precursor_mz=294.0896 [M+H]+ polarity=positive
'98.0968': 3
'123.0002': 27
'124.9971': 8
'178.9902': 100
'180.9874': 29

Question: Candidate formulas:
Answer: C15H16ClNO3 (+1.5 ppm), C10H17Cl2N5O (+4.5 ppm), C11H9F2N7O (-4.6 ppm); 42 CHNOPSFCl formulas within 10 ppm
Question: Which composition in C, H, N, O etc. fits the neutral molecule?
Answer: C15H16ClNO3
Question: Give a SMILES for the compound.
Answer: CC1CN(C(=O)c2cc3cc(Cl)ccc3o2)CC(C)O1
Question: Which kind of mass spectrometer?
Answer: Bruker timsTOF Pro 2
Question: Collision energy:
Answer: 40 eV
Question: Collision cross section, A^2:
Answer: 167.2
